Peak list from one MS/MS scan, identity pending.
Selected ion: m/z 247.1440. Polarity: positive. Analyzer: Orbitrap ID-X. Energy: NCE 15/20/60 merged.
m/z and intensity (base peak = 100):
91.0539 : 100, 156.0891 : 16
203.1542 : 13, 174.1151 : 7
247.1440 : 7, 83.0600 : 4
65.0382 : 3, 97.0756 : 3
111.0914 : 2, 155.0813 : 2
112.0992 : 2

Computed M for [M+H]+: 247.1440 - 1.0073 = 246.1367
Accurate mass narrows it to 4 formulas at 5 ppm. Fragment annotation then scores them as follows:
C14H18N2O2 -0.4 ppm, 100%
C9H19ClN6 +3.1 ppm, 9%
C7H18N8S -3.2 ppm, 75%
C9H18F4N2O +4.9 ppm, 0%
m/z 203.1542 -> C13H19N2+ (from C14H18N2O2); no match within C7H18N8S.
Formula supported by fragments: C14H18N2O2, -0.4 ppm, RDBE 7.
Proposed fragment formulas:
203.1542 C13H19N2+, loss of carbon dioxide (CO2)
174.1151 C11H14N2+, loss of C3H5O2
156.0891 C7H12N2O2+, loss of C7H7
91.0539 C7H7+, loss of C7H12N2O2; benzyl/tropylium
83.0600 C4H7N2+, loss of C10H12O2
65.0382 C5H5+, loss of C9H14N2O2
Matched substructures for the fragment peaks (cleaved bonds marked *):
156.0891 *OC(=O)N1CCNC2(CC2)C1
91.0539 *Cc1ccccc1
Spectrum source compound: O=C(OCc1ccccc1)N1CCNC2(CC2)C1, C14H18N2O2.
